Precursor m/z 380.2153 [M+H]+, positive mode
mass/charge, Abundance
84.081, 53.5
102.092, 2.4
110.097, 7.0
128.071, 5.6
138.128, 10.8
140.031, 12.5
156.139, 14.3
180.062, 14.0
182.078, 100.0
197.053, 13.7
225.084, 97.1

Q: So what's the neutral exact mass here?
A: 379.2071
Q: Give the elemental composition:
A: C20H27F2N3O2
Q: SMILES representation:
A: Fc1cccc(F)c1N1CCC(NC(=O)N2CCCC(OC3CCC3)C2)C1
Q: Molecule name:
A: 3-cyclobutoxy-N-[1-(2,6-difluorophenyl)pyrrolidin-3-yl]piperidine-1-carboxamide
Q: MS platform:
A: Bruker timsTOF Pro 2
Q: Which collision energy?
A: 40 eV
Q: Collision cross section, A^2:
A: 188.0
